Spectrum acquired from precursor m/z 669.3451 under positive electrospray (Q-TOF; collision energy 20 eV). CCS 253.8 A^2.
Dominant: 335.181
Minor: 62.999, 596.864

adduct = [2M+H]+
formula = C18H23FN2O3
smiles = NC(=O)C1CCOC1C1CCN(C(=O)Cc2ccccc2F)CC1
